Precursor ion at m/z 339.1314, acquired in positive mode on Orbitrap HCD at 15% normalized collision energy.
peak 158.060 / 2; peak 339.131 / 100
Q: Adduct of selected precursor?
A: [M+H]+
Q: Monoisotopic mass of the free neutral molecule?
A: 338.1242
Q: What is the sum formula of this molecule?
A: C17H17F3N2O2
Q: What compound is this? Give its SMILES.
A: O=C(c1cnc2ccccc2c1)N1CCCC(O)(C(F)(F)F)CC1
